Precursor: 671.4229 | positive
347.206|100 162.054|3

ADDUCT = [2M+Na]+
NEUTRAL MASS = 324.2161
FORMULA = C16H28N4O3
SMILES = CN(C)C(=O)N1CCN(C(=O)CN2CCCCC2=O)C(C)(C)C1
INSTRUMENT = Bruker timsTOF Pro 2
COLLISION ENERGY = 60 eV
CCS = 250.1
